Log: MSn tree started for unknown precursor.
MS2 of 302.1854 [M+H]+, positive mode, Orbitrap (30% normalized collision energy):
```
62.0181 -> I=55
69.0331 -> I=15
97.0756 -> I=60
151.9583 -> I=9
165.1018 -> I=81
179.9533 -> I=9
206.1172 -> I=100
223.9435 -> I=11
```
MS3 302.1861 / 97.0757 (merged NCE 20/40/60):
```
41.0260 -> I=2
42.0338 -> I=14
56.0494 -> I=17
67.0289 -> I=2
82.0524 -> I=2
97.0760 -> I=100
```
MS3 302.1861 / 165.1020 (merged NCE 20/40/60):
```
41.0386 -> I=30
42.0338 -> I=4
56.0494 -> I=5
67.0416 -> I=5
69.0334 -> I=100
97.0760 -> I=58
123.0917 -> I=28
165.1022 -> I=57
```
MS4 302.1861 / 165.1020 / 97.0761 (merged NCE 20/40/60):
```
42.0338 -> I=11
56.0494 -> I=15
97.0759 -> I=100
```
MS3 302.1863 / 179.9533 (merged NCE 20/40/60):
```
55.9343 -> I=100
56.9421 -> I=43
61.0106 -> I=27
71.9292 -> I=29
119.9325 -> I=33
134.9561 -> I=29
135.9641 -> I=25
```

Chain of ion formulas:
C17H24N3O2+, minus C12H15NO2 gives C5H9N2+
C17H24N3O2+, minus C8H11NO gives C9H13N2O+, minus C4H4O gives C5H9N2+
Formula	C17H23N3O2
Smiles	CCOc1ccc(NC(=O)CC(C)n2nc(C)cc2C)cc1
